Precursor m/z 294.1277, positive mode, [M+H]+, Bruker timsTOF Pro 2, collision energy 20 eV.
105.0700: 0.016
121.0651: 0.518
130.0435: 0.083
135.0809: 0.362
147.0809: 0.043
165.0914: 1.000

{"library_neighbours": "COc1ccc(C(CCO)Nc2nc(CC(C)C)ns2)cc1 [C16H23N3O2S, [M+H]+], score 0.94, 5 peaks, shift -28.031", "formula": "C14H19N3O2S", "fragments": "165.0914 C10H13O2+, 135.0809 C9H11O+, 121.0651 C8H9O+", "smiles": "CCc1nsc(NC(CCO)c2ccc(OC)cc2)n1"}
